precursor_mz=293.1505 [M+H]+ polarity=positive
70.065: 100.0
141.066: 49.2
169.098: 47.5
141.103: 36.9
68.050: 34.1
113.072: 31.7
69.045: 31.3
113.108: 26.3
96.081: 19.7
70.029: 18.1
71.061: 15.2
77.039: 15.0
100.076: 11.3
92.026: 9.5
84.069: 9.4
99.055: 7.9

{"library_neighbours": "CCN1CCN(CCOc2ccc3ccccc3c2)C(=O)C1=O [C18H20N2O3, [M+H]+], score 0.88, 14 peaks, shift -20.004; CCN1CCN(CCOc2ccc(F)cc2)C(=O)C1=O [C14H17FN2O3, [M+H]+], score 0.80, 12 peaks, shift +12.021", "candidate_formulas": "C12H21FN2O5 (-0.8 ppm), C15H26ClFS (+1.5 ppm), C14H25ClO4 (-3.1 ppm), C15H20N2O4 (+3.1 ppm), C13H17FN6O (-5.4 ppm); 24 CHNOPSFCl formulas within 10 ppm", "formula": "C15H20N2O4", "groups": "lactam; methoxy; benzene ring; piperazine", "smiles": "c1ccc(OCCN2CCN(CC)C(=O)C2=O)cc1OC", "instrument": "Bruker timsTOF Pro 2", "collision_energy": "60 eV", "ccs": "163.5"}
